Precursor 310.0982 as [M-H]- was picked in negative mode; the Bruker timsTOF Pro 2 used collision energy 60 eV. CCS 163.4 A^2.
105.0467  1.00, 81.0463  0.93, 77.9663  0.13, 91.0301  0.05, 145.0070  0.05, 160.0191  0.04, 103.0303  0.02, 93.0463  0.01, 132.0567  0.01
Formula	C12H17N5O3S
Fragments	105.0467 C6H5N2-; 81.0463 C4H5N2-; 77.9663 NO2S-
Smiles	COC1CC(c2ncc[nH]2)N(S(=O)(=O)c2cn(C)cn2)C1
